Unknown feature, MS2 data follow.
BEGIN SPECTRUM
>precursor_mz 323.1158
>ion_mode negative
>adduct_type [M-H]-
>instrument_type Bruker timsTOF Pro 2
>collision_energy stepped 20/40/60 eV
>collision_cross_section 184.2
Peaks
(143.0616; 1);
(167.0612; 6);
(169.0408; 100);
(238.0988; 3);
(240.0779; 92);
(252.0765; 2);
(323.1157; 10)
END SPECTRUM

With [M-H]- as the ion type, we get M = 323.1158 + 1.0073 = 324.1231.
Taking C17H16N4O3 from the 49 candidates at 10 ppm (+2.6 ppm error, RDBE 12).
Fragments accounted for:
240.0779 C13H10N3O2-, loss of C4H5NO
238.0988 C14H12N3O-, loss of C3H3NO2
169.0408 C10H5N2O-, loss of C7H10N2O2
167.0612 C11H7N2-, loss of C6H8N2O3
Bond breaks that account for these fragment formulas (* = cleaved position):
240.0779 *C(=O)Nc1cc(C(=O)NCC)c2ccccc2n1
Note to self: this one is CCNC(=O)c1cc(NC(=O)c2cc(C)no2)nc2ccccc12, C17H16N4O3.
